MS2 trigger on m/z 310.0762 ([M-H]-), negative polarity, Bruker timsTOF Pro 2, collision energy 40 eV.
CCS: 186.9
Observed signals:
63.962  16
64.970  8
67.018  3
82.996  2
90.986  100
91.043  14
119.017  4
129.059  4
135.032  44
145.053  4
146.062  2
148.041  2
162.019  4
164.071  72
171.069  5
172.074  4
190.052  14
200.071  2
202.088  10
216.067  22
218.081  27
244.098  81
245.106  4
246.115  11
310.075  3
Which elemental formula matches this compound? C14H17NO5S. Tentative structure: CCOC(=O)c1ccc(NC(=O)C2CCS(=O)(=O)C2)cc1.
